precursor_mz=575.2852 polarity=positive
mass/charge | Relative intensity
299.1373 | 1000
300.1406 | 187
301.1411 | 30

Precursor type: [2M+Na]+
Monoisotopic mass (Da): 276.1474
Molecular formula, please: C15H20N2O3
For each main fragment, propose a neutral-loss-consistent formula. 299.1373 C15H20N2NaO3+
Instrument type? Bruker timsTOF Pro 2
Which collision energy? 20 eV
CCS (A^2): 232.9
